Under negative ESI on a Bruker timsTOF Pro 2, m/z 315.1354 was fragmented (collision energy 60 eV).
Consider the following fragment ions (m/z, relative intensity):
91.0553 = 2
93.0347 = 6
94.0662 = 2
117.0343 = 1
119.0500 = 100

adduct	[M-H]-
neutral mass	316.1423
precursor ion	C17H19N2O4-
fragments	119.0500 C8H7O-, 93.0347 C6H5O-
formula	C17H20N2O4
rdbe	9
groups	carboxylic acid, amide, benzene ring
smiles	Cc1ccc(C(=O)NC(C)c2ccc(OCC(=O)O)cc2)n1C
